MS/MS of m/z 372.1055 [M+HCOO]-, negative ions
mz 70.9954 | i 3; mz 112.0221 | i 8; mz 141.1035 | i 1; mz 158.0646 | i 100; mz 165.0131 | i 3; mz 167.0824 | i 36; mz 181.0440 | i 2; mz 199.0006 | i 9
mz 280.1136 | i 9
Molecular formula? C14H21N3O2S2
Major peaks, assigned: 280.1136 C13H18N3O2S-; 199.0006 C7H7N2OS2-; 167.0824 C8H11N2O2-; 158.0646 C7H12NOS-; 112.0221 C5H6NS-
Canonical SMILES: Cc1nc(C)c(C(=O)N2CSCC2C(=O)NC(C)(C)C)s1
Instrument: Bruker timsTOF Pro 2
Collision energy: 40 eV
CCS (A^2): 179.1
